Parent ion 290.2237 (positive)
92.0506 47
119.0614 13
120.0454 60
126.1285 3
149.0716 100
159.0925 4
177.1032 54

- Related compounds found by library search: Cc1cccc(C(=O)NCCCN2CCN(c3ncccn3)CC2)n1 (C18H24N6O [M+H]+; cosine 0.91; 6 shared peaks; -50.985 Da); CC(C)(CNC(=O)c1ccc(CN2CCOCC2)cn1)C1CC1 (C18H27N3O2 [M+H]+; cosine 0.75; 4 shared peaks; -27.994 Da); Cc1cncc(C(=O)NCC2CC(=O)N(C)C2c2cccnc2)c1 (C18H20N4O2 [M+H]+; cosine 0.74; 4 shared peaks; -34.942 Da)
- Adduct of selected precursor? [M+H]+
- Candidate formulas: C14H28FN3O2 (-0.5 ppm), C15H32NO2P (-2.2 ppm), C16H32ClNO (-2.8 ppm), C17H27N3O (+3.5 ppm), C10H24FN9 (+8.8 ppm); 6 CHNOPSFCl formulas within 10 ppm
- Provide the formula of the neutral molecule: C17H27N3O
- Structure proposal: Cc1cccc(C(=O)NCCCN2CC(C)CC(C)C2)n1
- Instrument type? Bruker timsTOF Pro 2
- CE: 40 eV
- Collision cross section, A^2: 172.6
